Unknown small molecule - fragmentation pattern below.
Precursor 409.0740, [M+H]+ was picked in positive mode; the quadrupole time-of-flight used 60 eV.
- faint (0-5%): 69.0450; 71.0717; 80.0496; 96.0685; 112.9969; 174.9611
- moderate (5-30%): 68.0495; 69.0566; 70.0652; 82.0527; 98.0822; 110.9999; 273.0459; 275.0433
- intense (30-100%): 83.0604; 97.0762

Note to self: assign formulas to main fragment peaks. 273.0459 C11H14ClN2O2S+; 97.0762 C5H9N2+; 83.0604 C4H7N2+; 70.0652 C4H8N+; 68.0495 C4H6N+. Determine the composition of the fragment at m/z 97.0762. C5H9N2+. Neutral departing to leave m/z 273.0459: C6H4N2O2. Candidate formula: C17H17ClN4O4S. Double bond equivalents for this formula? 11. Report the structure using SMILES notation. O=S(=O)(c1ccccc1Cl)N1CCN(Cc2nc(-c3ccco3)no2)CC1. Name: 1-(2-chlorobenzenesulfonyl)-4-{[3-(furan-2-yl)-1,2,4-oxadiazol-5-yl]methyl}piperazine.
